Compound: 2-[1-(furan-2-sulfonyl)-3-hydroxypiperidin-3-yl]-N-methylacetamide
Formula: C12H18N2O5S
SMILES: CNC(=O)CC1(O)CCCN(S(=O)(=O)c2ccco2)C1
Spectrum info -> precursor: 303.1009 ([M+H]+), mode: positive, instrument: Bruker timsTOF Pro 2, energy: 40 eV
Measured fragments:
130.9805 100 C4H3O3S+
226.0541 66 C10H12NO3S+
96.0816 24 C6H10N+
94.0660 20 C6H8N+
134.0971 18
83.0133 14 C4H3O2+
162.0928 10
81.0703 9 C6H9+
